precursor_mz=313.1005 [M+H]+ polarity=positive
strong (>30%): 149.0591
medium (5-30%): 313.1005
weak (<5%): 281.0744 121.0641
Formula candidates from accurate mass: C17H16N2O2S (-0.1 ppm), C15H18FO4P (+1.8 ppm), C9H20N4O4S2 (+2.0 ppm), C8H16F4N2O6 (-3.9 ppm), C12H11F3N6O (-4.6 ppm); 28 CHNOPSFCl formulas within 5 ppm. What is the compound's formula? C17H16N2O2S. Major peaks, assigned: 149.0591 C9H9O2+. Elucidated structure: COC(=O)c1ccc(CSc2nc(C)cc(C)c2C#N)cc1. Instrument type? Orbitrap ID-X. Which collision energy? NCE 20%.
